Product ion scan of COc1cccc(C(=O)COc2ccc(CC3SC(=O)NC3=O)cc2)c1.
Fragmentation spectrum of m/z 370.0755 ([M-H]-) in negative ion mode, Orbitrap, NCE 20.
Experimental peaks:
**+, below 5%** 221.0146 [C10H7NO3S-] / 114.9732 [C3HNO2S-]
**++, 5-30%** 327.0683 [C18H15O4S-] / 310.1075 [C18H16NO4-] / 41.9982 [CNO-]
**+++, above 30% of base peak** 370.0740 [C19H16NO5S-]
